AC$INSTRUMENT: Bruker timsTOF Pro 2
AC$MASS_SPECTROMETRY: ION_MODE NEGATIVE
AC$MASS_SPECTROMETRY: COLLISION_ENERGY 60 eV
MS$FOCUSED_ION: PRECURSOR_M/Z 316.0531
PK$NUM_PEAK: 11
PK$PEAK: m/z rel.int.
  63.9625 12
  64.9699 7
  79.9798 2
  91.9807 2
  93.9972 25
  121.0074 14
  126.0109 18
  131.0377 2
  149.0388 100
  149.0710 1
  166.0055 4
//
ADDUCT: [M-H]-
NEUTRAL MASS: 317.0601
PRECURSOR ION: C12H15ClN3O3S-
FRAGMENTS: 149.0388 C4H9N2O2S-, 126.0109 C6H5ClN-, 93.9972 CH4NO2S-
FORMULA: C12H16ClN3O3S
RDBE: 6
GROUPS: amide, sulfonamide, benzene ring, aryl chloride
NAME: N-(3-chlorophenyl)-2-(6-methyl-1,1-dioxo-1lambda6,2,6-thiadiazinan-2-yl)acetamide
SMILES: CN1CCCN(CC(=O)Nc2cccc(Cl)c2)S1(=O)=O
